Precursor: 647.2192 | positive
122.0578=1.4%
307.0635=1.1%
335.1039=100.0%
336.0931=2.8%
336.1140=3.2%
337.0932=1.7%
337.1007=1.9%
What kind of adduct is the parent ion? [2M+Na]+. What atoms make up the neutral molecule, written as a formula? C14H20N2O4S. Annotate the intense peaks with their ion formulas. 335.1039 C14H20N2NaO4S+. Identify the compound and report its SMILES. CC(=O)Nc1ccc(C)c(S(=O)(=O)N2CCCC2CO)c1. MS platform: Bruker timsTOF Pro 2. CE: 60 eV. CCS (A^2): 236.8.
